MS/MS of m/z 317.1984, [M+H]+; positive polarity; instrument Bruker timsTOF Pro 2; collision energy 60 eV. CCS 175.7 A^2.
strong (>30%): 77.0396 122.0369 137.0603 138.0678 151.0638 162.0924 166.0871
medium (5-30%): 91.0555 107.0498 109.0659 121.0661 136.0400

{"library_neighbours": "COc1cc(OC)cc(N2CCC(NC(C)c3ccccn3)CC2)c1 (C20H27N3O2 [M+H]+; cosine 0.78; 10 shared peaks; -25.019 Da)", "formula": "C17H24N4O2", "fragments": "166.0871 C9H12NO2+, 162.0924 C10H12NO+, 137.0603 C8H9O2+, 136.0400 C7H6NO2+, 121.0661 C8H9O+, 109.0659 C7H9O+, 91.0555 C7H7+, 77.0396 C6H5+", "smiles": "COc1cc(OC)cc(N2CCC(NCc3cc[nH]n3)CC2)c1"}
